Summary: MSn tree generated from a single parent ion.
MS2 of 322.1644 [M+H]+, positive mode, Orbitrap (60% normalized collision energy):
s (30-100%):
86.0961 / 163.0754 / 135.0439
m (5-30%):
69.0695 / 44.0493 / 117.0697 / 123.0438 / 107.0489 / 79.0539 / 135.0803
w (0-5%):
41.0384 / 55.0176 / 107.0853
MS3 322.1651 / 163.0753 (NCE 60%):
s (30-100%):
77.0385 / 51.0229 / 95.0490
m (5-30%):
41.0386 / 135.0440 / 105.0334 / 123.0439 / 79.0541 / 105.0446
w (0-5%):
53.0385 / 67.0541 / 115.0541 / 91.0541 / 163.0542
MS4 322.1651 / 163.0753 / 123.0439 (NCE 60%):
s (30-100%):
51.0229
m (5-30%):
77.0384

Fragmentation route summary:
C17H24NO5+, minus C7H13NO3 gives C10H11O2+, minus C3H4 gives C7H7O2+
FORMULA: C17H23NO5
SMILES: CCC(C)C(NC(=O)Cc1ccc2c(c1)OCCCO2)C(=O)O
